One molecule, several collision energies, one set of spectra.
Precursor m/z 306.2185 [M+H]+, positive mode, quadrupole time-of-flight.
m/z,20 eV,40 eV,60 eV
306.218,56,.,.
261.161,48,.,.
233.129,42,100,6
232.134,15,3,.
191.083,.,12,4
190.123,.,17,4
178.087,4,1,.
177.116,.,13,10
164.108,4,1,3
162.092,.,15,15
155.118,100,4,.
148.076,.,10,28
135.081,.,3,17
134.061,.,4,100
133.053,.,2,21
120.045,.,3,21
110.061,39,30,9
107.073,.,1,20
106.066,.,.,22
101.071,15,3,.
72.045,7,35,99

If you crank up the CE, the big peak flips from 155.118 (C8H15N2O+) to 134.061 (C8H8NO+).
{"fragments": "261.161 C15H21N2O2+; 233.129 C13H17N2O2+; 232.134 C14H18NO2+; 190.123 C12H16NO+; 177.116 C11H15NO+; 162.092 C10H12NO+; 155.118 C8H15N2O+; 148.076 C9H10NO+", "formula": "C17H27N3O2", "smiles": "CCCOc1cccc(NC2CCN(C(=O)N(C)C)CC2)c1"}
